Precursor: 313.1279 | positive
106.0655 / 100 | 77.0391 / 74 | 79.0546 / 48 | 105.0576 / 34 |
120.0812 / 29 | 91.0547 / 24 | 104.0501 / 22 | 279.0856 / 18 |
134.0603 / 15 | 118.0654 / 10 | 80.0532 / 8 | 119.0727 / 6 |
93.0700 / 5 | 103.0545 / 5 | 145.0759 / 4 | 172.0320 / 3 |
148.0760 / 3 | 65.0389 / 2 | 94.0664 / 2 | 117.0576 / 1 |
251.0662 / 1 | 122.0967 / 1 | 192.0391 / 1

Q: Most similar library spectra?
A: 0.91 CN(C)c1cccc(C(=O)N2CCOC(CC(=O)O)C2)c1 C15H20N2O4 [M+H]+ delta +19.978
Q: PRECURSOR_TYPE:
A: [M+H]+
Q: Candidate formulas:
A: C14H15F3N4O (+2.7 ppm), C13H20ClF3N2O (-3.2 ppm), C14H23F3S2 (+4.2 ppm), C8H18ClFN8O2 (-6.1 ppm), C11H24N2O4S2 (+9.2 ppm); 42 CHNOPSFCl formulas within 10 ppm
Q: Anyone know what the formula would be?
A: C14H15F3N4O
Q: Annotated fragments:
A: 279.0856 C13H10F3N4+; 134.0603 C8H8NO+; 120.0812 C8H10N+; 118.0654 C8H8N+; 106.0655 C7H8N+; 91.0547 C7H7+; 79.0546 C6H7+; 77.0391 C6H5+
Q: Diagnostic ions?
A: 77.0391 = phenyl
Q: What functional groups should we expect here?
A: amide, aniline nitrogen, benzene ring, pyrazole, trifluoromethyl
Q: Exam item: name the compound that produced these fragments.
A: 3-(dimethylamino)-N-[1-methyl-5-(trifluoromethyl)-1H-pyrazol-3-yl]benzamide
Q: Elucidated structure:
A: CN(C)c1cccc(C(=O)Nc2cc(C(F)(F)F)n(C)n2)c1
Q: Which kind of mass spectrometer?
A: Bruker timsTOF Pro 2
Q: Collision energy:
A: 60 eV
Q: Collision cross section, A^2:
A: 181.4
